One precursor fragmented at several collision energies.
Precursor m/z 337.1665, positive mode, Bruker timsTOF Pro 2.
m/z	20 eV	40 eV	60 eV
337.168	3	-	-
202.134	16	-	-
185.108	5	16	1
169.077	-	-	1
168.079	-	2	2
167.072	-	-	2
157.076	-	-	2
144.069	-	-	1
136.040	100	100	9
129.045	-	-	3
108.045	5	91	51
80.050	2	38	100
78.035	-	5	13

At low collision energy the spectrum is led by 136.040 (C7H6NO2+); at high energy, 80.050 (C5H6N+) takes over.
adduct: [M+H]+
formula: C19H20N4O2
smiles: N#Cc1ccccc1N1CCCC(NC(=O)Cn2ccccc2=O)C1
